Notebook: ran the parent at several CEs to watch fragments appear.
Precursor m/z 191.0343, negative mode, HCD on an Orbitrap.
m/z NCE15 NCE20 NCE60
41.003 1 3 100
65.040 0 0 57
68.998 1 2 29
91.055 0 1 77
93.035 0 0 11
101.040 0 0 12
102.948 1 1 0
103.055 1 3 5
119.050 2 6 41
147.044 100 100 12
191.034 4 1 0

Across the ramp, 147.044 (C9H7O2-) is the base peak at the low end and 41.003 (C2HO-) at the high end.
1. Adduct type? [M-H]-
2. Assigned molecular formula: C10H8O4
3. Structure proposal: OC(=O)C1=Cc2cccc(O)c2OC1
